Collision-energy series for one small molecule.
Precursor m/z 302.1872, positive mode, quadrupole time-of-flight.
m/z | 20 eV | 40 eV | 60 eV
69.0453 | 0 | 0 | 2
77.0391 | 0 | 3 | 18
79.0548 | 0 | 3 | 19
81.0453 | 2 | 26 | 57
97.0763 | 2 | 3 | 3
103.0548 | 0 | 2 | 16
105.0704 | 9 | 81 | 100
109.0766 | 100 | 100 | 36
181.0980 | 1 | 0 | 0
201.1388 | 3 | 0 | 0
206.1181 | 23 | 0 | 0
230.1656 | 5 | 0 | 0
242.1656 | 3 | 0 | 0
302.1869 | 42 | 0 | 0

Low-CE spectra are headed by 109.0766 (C6H9N2+); high-CE spectra are headed by 105.0704 (C8H9+).
Adduct: [M+H]+
Formula: C17H23N3O2
Smiles: CCn1ccnc1CN(CCC(=O)O)Cc1cccc(C)c1
Name: 3-{[(1-ethyl-1H-imidazol-2-yl)methyl][(3-methylphenyl)methyl]amino}propanoic acid
